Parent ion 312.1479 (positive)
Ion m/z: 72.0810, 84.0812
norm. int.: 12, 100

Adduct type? [M+H]+. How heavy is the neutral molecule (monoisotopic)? 311.1401. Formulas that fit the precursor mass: C8H22ClN9S (-0.4 ppm), C15H22ClN3O2 (+1.8 ppm), C14H27Cl2NO2 (-4.1 ppm), C10H23Cl2N7 (+4.6 ppm); 30 CHNOPSFCl formulas within 10 ppm. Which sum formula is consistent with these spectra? C15H22ClN3O2. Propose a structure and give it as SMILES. CCCC(N)C(=O)N1CCCC(Oc2ccc(Cl)cn2)C1. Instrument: Bruker timsTOF Pro 2. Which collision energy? 40 eV. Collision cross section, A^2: 172.1.
